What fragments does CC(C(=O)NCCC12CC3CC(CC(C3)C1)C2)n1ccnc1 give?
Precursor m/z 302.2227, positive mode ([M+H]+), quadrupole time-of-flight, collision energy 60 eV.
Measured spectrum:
+++ (above 30% of base peak): [135.1175 [C10H15+]	107.0860 [C8H11+]	93.0704 [C7H9+]]
++ (5-30%): [206.1908 [C14H24N+]	163.1488 [C12H19+]	121.1018 [C9H13+]	95.0860 [C7H11+]	91.0547	81.0705 [C6H9+]	79.0547 [C6H7+]	77.0391	69.0454 [C3H5N2+]	67.0549]
+ (below 5%): [105.0702	95.0603 [C5H7N2+]]
CCS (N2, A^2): 185.8
